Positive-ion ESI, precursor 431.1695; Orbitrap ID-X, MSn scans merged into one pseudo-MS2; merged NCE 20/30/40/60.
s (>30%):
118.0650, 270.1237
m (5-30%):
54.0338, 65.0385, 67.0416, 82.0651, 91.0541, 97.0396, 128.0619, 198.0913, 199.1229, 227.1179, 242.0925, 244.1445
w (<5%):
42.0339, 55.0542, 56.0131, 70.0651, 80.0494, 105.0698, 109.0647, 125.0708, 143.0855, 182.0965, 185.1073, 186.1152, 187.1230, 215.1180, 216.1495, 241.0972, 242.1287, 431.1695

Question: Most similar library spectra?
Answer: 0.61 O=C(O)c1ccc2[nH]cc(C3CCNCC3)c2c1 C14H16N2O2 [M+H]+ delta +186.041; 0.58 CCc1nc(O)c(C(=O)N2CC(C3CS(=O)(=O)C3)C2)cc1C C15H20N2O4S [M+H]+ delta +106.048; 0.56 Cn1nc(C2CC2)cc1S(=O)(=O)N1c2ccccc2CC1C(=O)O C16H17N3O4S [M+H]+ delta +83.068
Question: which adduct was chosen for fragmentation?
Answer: [M+H]+
Question: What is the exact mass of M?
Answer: 430.1617
Question: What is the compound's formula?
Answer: C22H21F3N4O2
Question: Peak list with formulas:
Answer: 270.1237 C15H16N3O2+, 118.0650 C8H8N+, 91.0541 C7H7+
Question: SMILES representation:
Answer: Cc1cccc(C2=NC3(CCN(C(=O)Nc4ccccc4C(F)(F)F)CC3)NC2=O)c1
